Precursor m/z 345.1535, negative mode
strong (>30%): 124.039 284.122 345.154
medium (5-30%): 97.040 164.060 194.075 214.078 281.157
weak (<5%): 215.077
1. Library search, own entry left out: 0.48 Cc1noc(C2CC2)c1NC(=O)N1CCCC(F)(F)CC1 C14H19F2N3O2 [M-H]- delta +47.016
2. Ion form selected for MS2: [M-H]-
3. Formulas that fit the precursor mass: C15H21F3N4O2 (-2.6 ppm), C15H27ClN4OS (+3.9 ppm), C11H23N8O3P (-6.6 ppm), C12H27FN2O6S (+9.8 ppm), C16H30Cl2F2O (-9.8 ppm); 59 CHNOPSFCl formulas within 10 ppm
4. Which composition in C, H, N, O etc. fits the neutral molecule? C15H21F3N4O2
5. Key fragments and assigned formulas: 284.122 C13H16F2N3O2-, 281.157 C14H19F2N4-, 124.039 C4H5F3N-
6. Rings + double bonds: 6
7. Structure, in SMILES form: Cc1noc(C2CC2)c1NC(=O)N1CCCN(CC(F)(F)F)CC1
8. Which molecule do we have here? N-(5-cyclopropyl-3-methyl-1,2-oxazol-4-yl)-4-(2,2,2-trifluoroethyl)-1,4-diazepane-1-carboxamide
9. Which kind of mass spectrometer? Bruker timsTOF Pro 2
10. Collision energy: 20 eV
11. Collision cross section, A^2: 198.5
